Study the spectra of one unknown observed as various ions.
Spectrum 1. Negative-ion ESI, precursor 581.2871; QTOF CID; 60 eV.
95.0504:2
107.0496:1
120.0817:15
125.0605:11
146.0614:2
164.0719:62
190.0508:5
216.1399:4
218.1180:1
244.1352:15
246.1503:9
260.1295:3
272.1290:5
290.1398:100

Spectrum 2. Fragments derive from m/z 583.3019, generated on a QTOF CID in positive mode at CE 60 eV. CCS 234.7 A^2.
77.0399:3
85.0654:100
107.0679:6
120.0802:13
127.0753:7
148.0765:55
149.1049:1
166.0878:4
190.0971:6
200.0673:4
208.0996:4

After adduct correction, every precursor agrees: 291.1472 from 581.2871 as [2M-H]-, 291.1473 from 583.3019 as [2M+H]+.
1. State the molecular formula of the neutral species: C16H21NO4
2. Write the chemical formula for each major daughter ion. from the [2M-H]- precursor, 290.1398 C16H20NO4-, 244.1352 C15H18NO2-, 164.0719 C9H10NO2-, 125.0605 C7H9O2-, 120.0817 C8H10N-
3. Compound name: 3-{3-[2-(oxan-2-yl)acetamido]phenyl}propanoic acid
4. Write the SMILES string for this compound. O=C(O)CCc1cccc(NC(=O)CC2CCCCO2)c1
